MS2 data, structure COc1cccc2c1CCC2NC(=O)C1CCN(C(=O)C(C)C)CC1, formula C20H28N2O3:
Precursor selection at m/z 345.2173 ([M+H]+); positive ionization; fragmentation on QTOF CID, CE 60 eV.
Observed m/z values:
over 30%: [91.0547 [C7H7+]	115.0551 [C9H7+]	117.0706 [C9H9+]	132.0577 [C9H8O+]	147.0813 [C10H11O+]]
5 to 30%: [84.0811 [C5H10N+]	103.0551 [C8H7+]	104.0625 [C8H8+]	107.0499 [C7H7O+]	112.0765 [C6H10NO+]	119.0864 [C9H11+]	131.0506 [C9H7O+]]
CCS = 187.3
